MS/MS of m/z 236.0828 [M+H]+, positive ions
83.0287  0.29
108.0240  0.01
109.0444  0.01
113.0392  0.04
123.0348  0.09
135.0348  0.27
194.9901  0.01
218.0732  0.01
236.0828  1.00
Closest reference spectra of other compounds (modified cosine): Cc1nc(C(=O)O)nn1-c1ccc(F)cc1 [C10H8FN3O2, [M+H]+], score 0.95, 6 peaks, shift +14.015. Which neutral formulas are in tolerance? C11H10FN3O2 (-0.8 ppm), C8H14ClF4N (+1.8 ppm), C6H11ClFN7 (+2.9 ppm), C13H14ClNO (-3.7 ppm); 7 CHNOPSFCl formulas within 5 ppm. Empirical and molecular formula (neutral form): C11H10FN3O2. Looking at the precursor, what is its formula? C11H11FN3O2+. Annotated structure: CCc1nc(C(=O)O)nn1-c1ccccc1F. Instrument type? Orbitrap ID-X. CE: merged NCE 20/60.
